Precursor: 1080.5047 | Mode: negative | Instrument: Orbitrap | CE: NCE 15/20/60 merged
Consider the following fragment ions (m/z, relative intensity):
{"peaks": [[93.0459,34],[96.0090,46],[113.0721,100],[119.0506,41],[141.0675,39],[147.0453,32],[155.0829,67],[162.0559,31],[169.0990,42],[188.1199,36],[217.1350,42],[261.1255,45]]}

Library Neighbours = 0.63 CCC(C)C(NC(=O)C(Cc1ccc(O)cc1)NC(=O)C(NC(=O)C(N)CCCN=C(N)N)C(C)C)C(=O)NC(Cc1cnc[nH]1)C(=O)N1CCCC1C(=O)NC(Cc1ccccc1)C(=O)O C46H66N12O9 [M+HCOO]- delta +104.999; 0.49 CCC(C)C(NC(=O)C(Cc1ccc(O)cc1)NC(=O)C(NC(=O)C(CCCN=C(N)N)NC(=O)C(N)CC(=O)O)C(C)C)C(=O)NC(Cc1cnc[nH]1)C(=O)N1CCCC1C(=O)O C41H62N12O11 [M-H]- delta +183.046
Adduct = [M+Cl]-
Formula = C50H71N13O12
Fragments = 217.1350 C13H17N2O-; 119.0506 C8H7O-; 96.0090 C4H2NO2-
Rdbe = 22
Class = Carboxylic acids and derivatives / Amino acids, peptides, and analogues
Groups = carboxylic acid; amide; phenol; primary amine; guanidine; benzene ring; pyrrolidine
Smiles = CCC(C)C(NC(=O)C(Cc1ccc(O)cc1)NC(=O)C(NC(=O)C(CCCN=C(N)N)NC(=O)C(N)CC(=O)O)C(C)C)C(=O)NC(Cc1cnc[nH]1)C(=O)N1CCCC1C(=O)NC(Cc1ccccc1)C(=O)O
Name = Angiotensin ii
